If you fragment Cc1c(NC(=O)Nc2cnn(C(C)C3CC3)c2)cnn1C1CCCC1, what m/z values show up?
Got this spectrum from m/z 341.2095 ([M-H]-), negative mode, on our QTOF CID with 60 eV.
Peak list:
mz,intensity
81.0329,100
95.0489,51
108.0193,40
96.0571,26
107.0111,13
122.0359,11
134.0634,5
